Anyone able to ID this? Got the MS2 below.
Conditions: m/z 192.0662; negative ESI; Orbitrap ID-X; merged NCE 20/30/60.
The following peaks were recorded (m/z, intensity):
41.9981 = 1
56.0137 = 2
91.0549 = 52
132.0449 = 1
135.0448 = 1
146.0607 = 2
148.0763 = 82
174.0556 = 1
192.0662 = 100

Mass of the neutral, [M-H]- basis: 192.0662 + 1.0073 = 193.0735 Da
Within 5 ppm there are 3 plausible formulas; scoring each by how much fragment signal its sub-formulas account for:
C8H13F2NS -1.0 ppm, 37%
C10H11NO3 -2.2 ppm, 100%
C5H12ClN5O +2.3 ppm, 4%
m/z 148.0763 fits C9H10NO- from C10H11NO3 but has no sub-formula in C8H13F2NS.
The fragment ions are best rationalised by C10H11NO3 (delta -2.2 ppm, RDBE 6).
Can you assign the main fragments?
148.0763 C9H10NO-, loss of carbon dioxide (CO2)
91.0549 C7H7-, loss of C3H3NO3
Conclusion: 2-Methylhippuric acid, C10H11NO3, Cc1ccccc1C(=O)NCC(=O)O.
